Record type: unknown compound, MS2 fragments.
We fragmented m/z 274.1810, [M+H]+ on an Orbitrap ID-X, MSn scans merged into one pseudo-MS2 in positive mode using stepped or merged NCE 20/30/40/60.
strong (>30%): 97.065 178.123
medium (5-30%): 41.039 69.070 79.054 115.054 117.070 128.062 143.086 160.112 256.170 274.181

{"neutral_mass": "273.1729", "fragments": "256.170 C17H22NO+; 178.123 C11H16NO+; 160.112 C11H14N+; 143.086 C11H11+; 128.062 C10H8+; 117.070 C9H9+; 97.065 C6H9O+; 69.070 C5H9+", "neutral_losses": "H2O (water) to 256.170", "formula": "C17H23NO2", "rdbe": "7", "groups": "amide, benzene ring", "smiles": "CC1(C)CC1C(=O)NCC1CCC(c2ccccc2)O1"}
